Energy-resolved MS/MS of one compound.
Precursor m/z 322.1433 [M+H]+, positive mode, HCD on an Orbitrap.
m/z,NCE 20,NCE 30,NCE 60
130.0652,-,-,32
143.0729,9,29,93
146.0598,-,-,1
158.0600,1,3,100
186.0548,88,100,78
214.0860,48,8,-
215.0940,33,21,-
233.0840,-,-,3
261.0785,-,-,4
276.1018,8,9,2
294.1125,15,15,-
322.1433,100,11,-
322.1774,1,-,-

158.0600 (C10H8NO+) becomes the base peak at high energy, while 322.1433 (C20H20NO3+) holds that role at low energy.
Q: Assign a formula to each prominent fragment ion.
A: 294.1125 C18H16NO3+; 215.0940 C13H13NO2+; 214.0860 C13H12NO2+; 186.0548 C11H8NO2+; 158.0600 C10H8NO+; 143.0729 C10H9N+; 130.0652 C9H8N+
Q: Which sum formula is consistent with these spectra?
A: C20H19NO3
Q: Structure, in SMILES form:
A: n1c(COc2ccccc2C)c(C(=O)OCC)cc2ccccc12
Q: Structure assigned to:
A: ethyl 2-[(2-methylphenoxy)methyl]quinoline-3-carboxylate
